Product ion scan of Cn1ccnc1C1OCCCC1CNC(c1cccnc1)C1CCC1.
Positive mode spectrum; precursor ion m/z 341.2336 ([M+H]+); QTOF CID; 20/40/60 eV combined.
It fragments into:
341.234:96[C20H29N4O+] 196.145:12[C10H18N3O+] 194.129:3[C10H16N3O+] 179.118:21[C10H15N2O+] 167.118:100[C9H15N2O+] 149.108:8[C9H13N2+] 146.097:28[C10H12N+] 144.081:6[C10H10N+] 131.073:8[C9H9N+] 130.066:9[C9H8N+] 122.084:7[C7H10N2+] 121.076:6[C7H9N2+] 118.065:13[C8H8N+] 117.058:13[C8H7N+] 111.056:3[C5H7N2O+] 107.061:5[C6H7N2+] 95.061:4[C5H7N2+] 92.050:51[C6H6N+] 83.061:4[C4H7N2+] 65.039:3[C5H5+]
Collision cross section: 182.8
